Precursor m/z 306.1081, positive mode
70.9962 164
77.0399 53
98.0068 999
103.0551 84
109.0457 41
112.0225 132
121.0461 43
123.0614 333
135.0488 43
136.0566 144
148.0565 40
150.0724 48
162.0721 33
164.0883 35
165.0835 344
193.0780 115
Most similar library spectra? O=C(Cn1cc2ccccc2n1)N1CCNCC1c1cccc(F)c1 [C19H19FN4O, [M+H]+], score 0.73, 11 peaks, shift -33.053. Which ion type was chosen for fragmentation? [M+H]+. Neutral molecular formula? C15H16FN3OS. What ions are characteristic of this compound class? 109.0457 = fluorobenzyl. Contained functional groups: lactam; tertiary amine; benzene ring; piperazine; thiazole; aryl fluoride. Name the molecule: 3-(4-fluoro-2-methylphenyl)-4-[(1,3-thiazol-4-yl)methyl]piperazin-2-one. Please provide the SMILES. Cc1cc(F)ccc1C1C(=O)NCCN1Cc1cscn1. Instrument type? Bruker timsTOF Pro 2. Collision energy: 60 eV. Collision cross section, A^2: 167.7.
